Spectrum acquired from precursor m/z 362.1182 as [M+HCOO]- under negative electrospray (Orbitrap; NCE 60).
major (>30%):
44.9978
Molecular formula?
C16H19N3O2S
Deduce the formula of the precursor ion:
C17H20N3O4S-
What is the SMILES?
Cc1nc(COc2cccc(C(=O)NC3CCNC3)c2)cs1
